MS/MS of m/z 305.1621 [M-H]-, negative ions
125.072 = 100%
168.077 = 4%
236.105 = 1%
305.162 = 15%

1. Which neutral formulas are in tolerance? C15H22N4O3 (+0.6 ppm), C12H23FN4O4 (-3.1 ppm), C10H23ClN8O (+3.4 ppm), C13H27N2O4P (-4.8 ppm), C15H22F4N2 (-8.3 ppm); 16 CHNOPSFCl formulas within 10 ppm
2. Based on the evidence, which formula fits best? C15H22N4O3
3. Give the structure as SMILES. CCC(NC(=O)N1CC(=O)N(C2CC2)C1)c1c(C)noc1C
4. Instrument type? Bruker timsTOF Pro 2
5. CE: 20 eV
6. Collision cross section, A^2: 177.7
